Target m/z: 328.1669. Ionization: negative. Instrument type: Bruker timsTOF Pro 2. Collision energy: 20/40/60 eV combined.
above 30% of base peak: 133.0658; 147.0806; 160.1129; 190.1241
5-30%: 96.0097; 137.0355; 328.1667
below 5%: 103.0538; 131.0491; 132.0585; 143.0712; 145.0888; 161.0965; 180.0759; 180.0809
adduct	[M-H]-
formula	C18H23N3O3
smiles	c1(C2CN(C(=O)NCc3cc(C)no3)CCO2)ccc(CC)cc1
name	2-(4-ethylphenyl)-N-[(3-methyl-1,2-oxazol-5-yl)methyl]morpholine-4-carboxamide
